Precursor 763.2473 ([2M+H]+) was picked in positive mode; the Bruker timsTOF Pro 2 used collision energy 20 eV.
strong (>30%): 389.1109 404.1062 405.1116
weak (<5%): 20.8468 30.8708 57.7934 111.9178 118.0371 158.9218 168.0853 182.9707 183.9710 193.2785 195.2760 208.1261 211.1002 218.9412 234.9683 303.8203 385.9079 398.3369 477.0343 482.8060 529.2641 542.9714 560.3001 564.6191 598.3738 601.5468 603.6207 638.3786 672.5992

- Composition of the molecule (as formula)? C19H18F3NO4
- Top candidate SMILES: CC(C(=O)O)c1cccc(NC(=O)Cc2cccc(OCC(F)(F)F)c2)c1
- Compound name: 2-(3-{2-[3-(2,2,2-trifluoroethoxy)phenyl]acetamido}phenyl)propanoic acid
